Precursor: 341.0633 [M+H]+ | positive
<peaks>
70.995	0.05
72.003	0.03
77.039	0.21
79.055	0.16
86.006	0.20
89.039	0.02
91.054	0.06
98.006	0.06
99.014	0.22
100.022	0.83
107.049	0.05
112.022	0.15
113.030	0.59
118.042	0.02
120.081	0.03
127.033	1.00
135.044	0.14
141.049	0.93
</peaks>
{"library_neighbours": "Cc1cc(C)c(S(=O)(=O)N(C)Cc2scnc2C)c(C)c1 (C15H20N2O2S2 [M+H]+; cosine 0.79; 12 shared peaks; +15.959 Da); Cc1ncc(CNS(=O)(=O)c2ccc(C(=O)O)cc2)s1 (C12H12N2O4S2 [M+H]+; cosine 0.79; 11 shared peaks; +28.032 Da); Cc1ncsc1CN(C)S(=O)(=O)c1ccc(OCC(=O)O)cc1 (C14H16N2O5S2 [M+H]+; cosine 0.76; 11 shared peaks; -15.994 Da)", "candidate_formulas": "C14H16N2O4S2 (+2.6 ppm), C19H16O2S2 (-9.3 ppm), C17H10ClFN4O (+9.7 ppm); 119 CHNOPSFCl formulas within 10 ppm", "formula": "C14H16N2O4S2", "precursor_ion": "C14H17N2O4S2+", "diagnostic_ions": "77.039 = phenyl", "smiles": "Cc1ncc(CN(C)S(=O)(=O)c2ccc(C(=O)O)c(C)c2)s1", "instrument": "Bruker timsTOF Pro 2", "collision_energy": "60 eV", "ccs": "182.9"}
